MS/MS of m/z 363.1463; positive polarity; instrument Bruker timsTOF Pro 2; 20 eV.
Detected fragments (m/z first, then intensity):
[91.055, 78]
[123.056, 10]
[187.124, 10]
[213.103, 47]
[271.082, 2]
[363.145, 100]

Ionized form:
[M+H]+
Uncharged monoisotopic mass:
362.1379
Propose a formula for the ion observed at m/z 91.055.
C7H7+
Determine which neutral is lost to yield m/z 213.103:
C7H6N2O2
MolecularFormula:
C20H18N4O3
Structure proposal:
CCc1c(C(=O)Nc2ccc3oc(=O)[nH]c3c2)cnn1Cc1ccccc1
